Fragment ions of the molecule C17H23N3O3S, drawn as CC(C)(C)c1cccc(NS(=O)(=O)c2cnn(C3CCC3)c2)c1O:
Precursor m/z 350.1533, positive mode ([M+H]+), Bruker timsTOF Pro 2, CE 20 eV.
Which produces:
strong (>30%): 165.1152 219.1622 350.1539
medium (5-30%): 163.0995 164.1066 178.1229 187.0541
weak (<5%): 176.1074 191.1306
